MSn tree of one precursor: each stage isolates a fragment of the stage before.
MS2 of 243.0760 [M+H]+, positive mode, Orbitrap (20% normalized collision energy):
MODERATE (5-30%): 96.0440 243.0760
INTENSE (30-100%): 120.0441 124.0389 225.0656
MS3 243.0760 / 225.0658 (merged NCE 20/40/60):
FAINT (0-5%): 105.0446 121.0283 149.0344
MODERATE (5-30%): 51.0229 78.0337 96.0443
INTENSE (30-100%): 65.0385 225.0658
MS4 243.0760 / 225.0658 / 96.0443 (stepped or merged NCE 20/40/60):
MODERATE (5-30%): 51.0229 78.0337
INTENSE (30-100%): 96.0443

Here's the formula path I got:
C13H11N2O3+, minus H2O gives C13H9N2O2+
1. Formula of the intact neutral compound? C13H10N2O3
2. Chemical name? 4-(pyridine-2-amido)benzoic acid
3. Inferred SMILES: O=C(O)c1ccc(NC(=O)c2ccccn2)cc1
